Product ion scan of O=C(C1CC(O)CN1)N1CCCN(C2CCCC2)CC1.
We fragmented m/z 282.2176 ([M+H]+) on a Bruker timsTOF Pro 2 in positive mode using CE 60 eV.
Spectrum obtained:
strong (>30%): 68.0502 86.0606
medium (5-30%): 84.0811 94.0657 101.1082
weak (<5%): 69.0705 112.0766 126.1277 153.1025
